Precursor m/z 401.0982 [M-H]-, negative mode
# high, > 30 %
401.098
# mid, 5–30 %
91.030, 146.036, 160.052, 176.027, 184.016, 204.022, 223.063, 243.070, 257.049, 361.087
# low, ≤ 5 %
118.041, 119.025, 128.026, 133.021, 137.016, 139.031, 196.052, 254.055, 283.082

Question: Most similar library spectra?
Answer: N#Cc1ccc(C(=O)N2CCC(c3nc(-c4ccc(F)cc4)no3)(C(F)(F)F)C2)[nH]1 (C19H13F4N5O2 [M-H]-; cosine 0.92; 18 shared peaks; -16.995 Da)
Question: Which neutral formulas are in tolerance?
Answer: C22H23ClO3S (-0.4 ppm), C18H13F3N6O2 (+0.7 ppm), C10H23ClF3N4O5P (+2.0 ppm), C19H24ClFO4S (-3.3 ppm); 201 CHNOPSFCl formulas within 10 ppm
Question: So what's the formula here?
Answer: C18H13F3N6O2
Question: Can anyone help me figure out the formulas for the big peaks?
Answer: 361.087 C18H10FN6O2-; 283.082 C12H10F3N4O-; 196.052 C11H6N3O-; 160.052 C8H6N3O-; 146.036 C7H4N3O-; 91.030 C5H3N2-
Question: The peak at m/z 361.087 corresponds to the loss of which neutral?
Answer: F2H2
Question: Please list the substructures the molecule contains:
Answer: amide, nitrile, pyridine, pyrrolidine, trifluoromethyl
Question: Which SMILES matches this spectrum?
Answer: N#Cc1ccc(C(=O)N2CCC(c3nc(-c4cccnc4)no3)(C(F)(F)F)C2)[nH]1
Question: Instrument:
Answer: Bruker timsTOF Pro 2
Question: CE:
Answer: 20/40/60 eV combined
Question: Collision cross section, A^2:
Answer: 187.7
